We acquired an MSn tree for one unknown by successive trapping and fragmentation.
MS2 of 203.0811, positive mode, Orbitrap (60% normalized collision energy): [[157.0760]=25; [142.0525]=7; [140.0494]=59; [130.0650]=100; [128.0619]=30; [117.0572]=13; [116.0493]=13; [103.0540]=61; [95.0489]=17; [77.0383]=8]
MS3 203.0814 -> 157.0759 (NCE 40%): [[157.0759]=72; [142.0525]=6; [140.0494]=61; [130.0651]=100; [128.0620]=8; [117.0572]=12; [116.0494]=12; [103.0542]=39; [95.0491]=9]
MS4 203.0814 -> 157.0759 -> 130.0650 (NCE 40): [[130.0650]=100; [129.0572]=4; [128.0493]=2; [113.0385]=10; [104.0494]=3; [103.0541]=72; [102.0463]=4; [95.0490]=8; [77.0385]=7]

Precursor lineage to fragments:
C11H11N2O2+ -(CH2O2)-> C10H9N2+ -(CHN)-> C9H8N+
1. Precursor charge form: [M+H]+
2. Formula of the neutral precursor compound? C11H10N2O2
3. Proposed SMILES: O=C(O)Cc1cn[nH]c1-c1ccccc1
